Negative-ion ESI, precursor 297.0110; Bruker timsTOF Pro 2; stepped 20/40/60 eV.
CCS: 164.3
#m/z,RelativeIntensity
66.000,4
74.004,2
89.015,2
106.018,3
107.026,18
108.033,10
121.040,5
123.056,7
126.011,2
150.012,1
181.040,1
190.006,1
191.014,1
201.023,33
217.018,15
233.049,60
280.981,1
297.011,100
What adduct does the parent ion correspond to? [M-H]-. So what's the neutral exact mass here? 298.0179. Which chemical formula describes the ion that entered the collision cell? C12H10ClN2O3S-. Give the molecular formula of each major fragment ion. 123.056 C6H7N2O-, 121.040 C6H5N2O-, 108.033 C5H4N2O-, 107.026 C5H3N2O-. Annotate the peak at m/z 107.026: C5H3N2O-. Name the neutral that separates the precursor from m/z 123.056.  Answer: C6H3ClO2S. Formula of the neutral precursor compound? C12H11ClN2O3S. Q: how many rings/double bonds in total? 8. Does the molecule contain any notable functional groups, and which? methoxy; sulfonamide; benzene ring; pyridine; aryl chloride. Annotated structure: COc1ccnc(NS(=O)(=O)c2ccc(Cl)cc2)c1.
